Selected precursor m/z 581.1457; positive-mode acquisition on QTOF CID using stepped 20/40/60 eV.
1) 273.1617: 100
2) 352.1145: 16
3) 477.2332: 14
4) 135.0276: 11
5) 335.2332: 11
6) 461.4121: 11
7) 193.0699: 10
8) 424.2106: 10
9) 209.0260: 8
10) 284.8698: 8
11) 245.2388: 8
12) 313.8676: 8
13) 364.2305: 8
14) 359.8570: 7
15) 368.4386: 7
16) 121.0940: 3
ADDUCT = [2M+Na]+
FORMULA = C13H14ClN3O2
PRECURSOR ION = C26H28Cl2N6NaO4+
SMILES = COC(CNC(=O)c1cnc[nH]1)c1cccc(Cl)c1
